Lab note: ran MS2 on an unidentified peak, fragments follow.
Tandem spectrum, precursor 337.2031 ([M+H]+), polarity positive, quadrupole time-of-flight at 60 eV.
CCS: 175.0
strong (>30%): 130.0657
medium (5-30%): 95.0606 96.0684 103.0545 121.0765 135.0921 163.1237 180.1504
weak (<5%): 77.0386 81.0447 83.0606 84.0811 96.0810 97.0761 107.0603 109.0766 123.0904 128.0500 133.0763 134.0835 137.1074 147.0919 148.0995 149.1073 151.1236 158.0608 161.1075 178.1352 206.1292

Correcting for [M+H]+, the parent compound comes out at 337.2031 - 1.0073 = 336.1958 Da.
Of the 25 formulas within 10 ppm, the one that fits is C20H24N4O (+2.4 ppm, RDBE 11).
Working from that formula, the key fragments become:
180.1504 C10H18N3+, loss of C10H7NO
163.1237 C10H15N2+, loss of C10H10N2O
135.0921 C8H11N2+, loss of C12H14N2O
130.0657 C9H8N+, loss of C11H17N3O; indolylmethyl (quinolinium)
121.0765 C7H9N2+, loss of C13H16N2O
96.0684 C5H8N2+, loss of C15H17N2O
95.0606 C5H7N2+, loss of C15H18N2O
The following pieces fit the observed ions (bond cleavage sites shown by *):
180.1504 *N1CCCC(Cc2nccn2C)C1
163.1237 *CCCC(C*)Cc1nccn1C
130.0657 *Cc1c[nH]c2ccccc12
96.0684 *Cc1nccn1C
Our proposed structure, Cn1ccnc1CC1CCCN(C(=O)Cc2c[nH]c3ccccc23)C1, matches the formula C20H24N4O.
